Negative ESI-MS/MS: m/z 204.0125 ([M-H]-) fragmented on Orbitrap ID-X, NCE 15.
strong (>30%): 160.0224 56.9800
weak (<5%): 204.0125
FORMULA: C10H7NO2S
PRECURSOR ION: C10H6NO2S-
FRAGMENTS: 160.0224 C9H6NS-
GROUPS: carboxylic acid, benzene ring
NAME: 3-phenyl-1,2-thiazole-5-carboxylic acid
SMILES: O=C(O)c1cc(-c2ccccc2)ns1
